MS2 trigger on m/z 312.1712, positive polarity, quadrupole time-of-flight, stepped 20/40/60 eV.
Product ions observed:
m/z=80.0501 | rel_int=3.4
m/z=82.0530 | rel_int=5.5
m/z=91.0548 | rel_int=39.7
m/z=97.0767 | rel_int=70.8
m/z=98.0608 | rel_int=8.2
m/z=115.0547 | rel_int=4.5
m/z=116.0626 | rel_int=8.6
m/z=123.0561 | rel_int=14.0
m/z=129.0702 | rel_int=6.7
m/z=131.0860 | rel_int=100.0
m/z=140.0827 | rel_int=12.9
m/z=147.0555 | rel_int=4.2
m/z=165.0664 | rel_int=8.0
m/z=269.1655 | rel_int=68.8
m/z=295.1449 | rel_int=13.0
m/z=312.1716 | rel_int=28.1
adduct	[M+H]+
neutral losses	H3N (ammonia) to 295.1449; CHNO (isocyanic acid) to 269.1655
formula	C18H21N3O2
smiles	C(C(=O)Nc1cc(C(N)=O)n(C)c1)C1CCCc2ccccc21
